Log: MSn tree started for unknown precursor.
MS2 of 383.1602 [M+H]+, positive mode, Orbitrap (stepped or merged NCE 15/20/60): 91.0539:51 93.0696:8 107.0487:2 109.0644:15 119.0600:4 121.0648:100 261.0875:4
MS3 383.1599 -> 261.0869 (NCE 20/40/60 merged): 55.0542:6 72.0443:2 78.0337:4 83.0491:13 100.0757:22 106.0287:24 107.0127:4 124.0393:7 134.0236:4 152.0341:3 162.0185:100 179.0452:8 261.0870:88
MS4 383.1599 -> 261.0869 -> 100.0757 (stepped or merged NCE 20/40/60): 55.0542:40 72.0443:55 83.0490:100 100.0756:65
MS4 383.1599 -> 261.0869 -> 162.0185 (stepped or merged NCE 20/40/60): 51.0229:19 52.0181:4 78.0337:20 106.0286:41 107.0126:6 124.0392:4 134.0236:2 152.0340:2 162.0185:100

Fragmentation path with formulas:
C21H23N2O5+ -(C8H10O)-> C13H13N2O4+ -(C8H3NO3)-> C5H10NO+
C21H23N2O5+ -(C8H10O)-> C13H13N2O4+ -(C5H9NO)-> C8H4NO3+
Q: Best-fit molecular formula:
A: C21H22N2O5
Q: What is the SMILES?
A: COc1ccccc1CN(CC1CCCO1)C(=O)c1cccc2[nH]c(=O)oc12
